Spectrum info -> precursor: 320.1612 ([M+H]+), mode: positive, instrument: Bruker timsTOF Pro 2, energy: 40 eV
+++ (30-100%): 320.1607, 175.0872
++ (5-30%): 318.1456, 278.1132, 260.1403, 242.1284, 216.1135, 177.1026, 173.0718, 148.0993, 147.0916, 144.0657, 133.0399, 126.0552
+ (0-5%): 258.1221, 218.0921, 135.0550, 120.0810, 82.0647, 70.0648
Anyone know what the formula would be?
C16H21N3O4
Putative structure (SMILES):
COC(=O)C1CC(O)CN1C(=O)c1ccc(N2CCCC2)nc1
